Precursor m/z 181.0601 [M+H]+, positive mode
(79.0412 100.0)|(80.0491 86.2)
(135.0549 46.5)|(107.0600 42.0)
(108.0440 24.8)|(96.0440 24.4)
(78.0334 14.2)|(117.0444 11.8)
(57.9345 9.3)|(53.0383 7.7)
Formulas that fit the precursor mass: C6H10F2N2S (-2.5 ppm), C8H8N2O3 (-3.7 ppm). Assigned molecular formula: C8H8N2O3. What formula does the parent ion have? C8H9N2O3+. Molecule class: Amino acids, peptides, and analogues. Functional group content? carboxylic acid, amide, pyridine. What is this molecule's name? Nicotinuric acid. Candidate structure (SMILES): c1(C(=O)NCC(=O)O)cccnc1. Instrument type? Orbitrap ID-X. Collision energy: NCE 60%.
